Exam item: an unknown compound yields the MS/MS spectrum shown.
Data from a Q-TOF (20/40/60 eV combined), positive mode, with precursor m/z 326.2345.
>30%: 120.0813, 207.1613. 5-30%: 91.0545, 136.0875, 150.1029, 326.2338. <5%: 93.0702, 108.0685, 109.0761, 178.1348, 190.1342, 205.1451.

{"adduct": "[M+H]+", "formula": "C19H27N5", "smiles": "CNc1ccccc1CNC1CCN(c2cc(C)nc(C)n2)CC1", "name": "1-(2,6-dimethylpyrimidin-4-yl)-N-{[2-(methylamino)phenyl]methyl}piperidin-4-amine"}
